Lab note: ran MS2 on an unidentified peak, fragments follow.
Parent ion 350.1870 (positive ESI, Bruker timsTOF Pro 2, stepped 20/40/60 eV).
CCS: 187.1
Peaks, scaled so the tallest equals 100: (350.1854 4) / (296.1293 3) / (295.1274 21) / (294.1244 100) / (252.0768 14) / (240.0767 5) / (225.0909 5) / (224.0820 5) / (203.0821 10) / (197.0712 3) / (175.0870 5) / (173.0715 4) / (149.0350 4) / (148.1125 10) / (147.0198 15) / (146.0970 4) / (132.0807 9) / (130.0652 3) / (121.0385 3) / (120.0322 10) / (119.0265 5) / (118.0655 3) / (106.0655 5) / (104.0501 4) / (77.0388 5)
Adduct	[M+H]+
Neutral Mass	349.1790
Precursor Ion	C21H24N3O2+
Fragments	294.1244 C17H16N3O2+, 252.0768 C14H10N3O2+, 147.0198 C7H3N2O2+
Neutral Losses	C4H8 (butene) to 294.1244
Diagnostic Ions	77.0388 = phenyl
Formula	C21H23N3O2
Rdbe	12
Groups	amide; benzene ring; pyridine
Smiles	CC1CC1N(C(=O)c1cnc2onc(C(C)(C)C)c2c1)c1ccccc1
Name	3-tert-butyl-N-(2-methylcyclopropyl)-N-phenyl-[1,2]oxazolo[5,4-b]pyridine-5-carboxamide
